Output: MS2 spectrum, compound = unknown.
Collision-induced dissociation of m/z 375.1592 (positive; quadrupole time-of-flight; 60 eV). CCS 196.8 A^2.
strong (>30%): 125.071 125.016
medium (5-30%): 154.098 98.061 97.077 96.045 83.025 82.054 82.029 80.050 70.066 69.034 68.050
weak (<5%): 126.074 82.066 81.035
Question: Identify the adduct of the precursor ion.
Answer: [M+H]+
Question: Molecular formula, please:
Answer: C19H23ClN4O2
Question: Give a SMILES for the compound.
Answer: Cc1noc(C2CCN(C(=O)NC3CCC(c4ccc(Cl)cc4)C3)C2)n1
Question: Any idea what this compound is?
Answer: N-[3-(4-chlorophenyl)cyclopentyl]-3-(3-methyl-1,2,4-oxadiazol-5-yl)pyrrolidine-1-carboxamide
